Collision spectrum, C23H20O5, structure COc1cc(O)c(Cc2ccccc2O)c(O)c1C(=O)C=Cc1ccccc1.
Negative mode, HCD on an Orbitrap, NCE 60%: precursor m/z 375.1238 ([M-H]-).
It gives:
mz           rel. int.    ion
--------------------------------------
93.034       100          C6H5O-
94.006       11
122.001      20
139.040      15           C7H7O3-
165.019      7            C8H5O4-
177.019      8            C9H5O4-
193.065      10           C14H9O-
226.063      19           C14H10O3-
238.062      14           C15H10O3-
253.049      7            C15H9O4-
254.058      7            C15H10O4-
269.081      10           C16H13O4-
